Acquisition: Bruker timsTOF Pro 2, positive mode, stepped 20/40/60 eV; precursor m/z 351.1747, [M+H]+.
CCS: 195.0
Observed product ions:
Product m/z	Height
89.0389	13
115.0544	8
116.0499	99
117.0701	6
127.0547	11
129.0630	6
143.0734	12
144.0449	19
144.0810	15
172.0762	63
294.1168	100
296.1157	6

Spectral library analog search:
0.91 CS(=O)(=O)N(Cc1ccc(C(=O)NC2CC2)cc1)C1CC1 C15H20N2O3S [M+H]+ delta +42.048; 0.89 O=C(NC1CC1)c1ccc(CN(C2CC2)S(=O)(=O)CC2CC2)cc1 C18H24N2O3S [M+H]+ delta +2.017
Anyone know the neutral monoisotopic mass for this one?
350.1664
Candidate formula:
C18H26N2O3S
Write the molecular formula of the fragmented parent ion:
C18H27N2O3S+
What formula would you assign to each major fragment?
294.1168 C15H20NO3S+, 172.0762 C11H10NO+, 144.0810 C10H10N+, 144.0449 C9H6NO+, 116.0499 C8H6N+
Structure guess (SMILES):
CCCCS(=O)(=O)N(Cc1ccc(C(=O)NC2CC2)cc1)C1CC1
What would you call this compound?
N-cyclopropyl-4-[(N-cyclopropylbutane-1-sulfonamido)methyl]benzamide
